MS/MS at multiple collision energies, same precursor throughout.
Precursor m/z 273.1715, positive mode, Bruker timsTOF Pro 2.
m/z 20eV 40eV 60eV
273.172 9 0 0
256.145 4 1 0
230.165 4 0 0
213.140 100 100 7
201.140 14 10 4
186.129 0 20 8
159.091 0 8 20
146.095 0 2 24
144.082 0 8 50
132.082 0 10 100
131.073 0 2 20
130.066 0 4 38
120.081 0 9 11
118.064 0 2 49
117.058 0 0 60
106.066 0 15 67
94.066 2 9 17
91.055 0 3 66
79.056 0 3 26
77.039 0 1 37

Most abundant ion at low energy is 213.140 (C14H17N2+); at high energy it is 132.082 (C9H10N+).
Precursor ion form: [M+H]+. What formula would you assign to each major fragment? 213.140 C14H17N2+, 201.140 C13H17N2+, 186.129 C13H16N+, 159.091 C10H11N2+, 146.095 C10H12N+, 144.082 C10H10N+, 132.082 C9H10N+, 131.073 C9H9N+. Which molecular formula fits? C15H20N4O. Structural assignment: N#CC1CCCC(Nc2ccc(CNC(N)=O)cc2)C1.
